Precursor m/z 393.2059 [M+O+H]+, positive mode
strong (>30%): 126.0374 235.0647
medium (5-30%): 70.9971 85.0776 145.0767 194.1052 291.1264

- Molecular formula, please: C18H28N6OS
- Functional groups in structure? tertiary amine, urea, piperazine, pyrazole, thiazole
- Can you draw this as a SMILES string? C(c1csc(CC)n1)N1CCN(C(=O)Nc2cnn(C(C)(C)C)c2)CC1
- Instrument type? Bruker timsTOF Pro 2
- Energy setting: 40 eV
- CCS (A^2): 204.3
